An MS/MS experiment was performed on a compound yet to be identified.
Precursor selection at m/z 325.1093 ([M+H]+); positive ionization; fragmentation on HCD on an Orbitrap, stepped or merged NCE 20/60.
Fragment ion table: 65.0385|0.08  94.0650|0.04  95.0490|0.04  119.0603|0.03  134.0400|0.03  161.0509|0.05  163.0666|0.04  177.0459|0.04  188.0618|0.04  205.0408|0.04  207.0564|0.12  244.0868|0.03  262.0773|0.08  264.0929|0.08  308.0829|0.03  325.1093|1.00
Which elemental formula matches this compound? C17H13FN4O2. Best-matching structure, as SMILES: O=C(O)c1ccccc1Nc1nc(Nc2ccccc2)ncc1F.
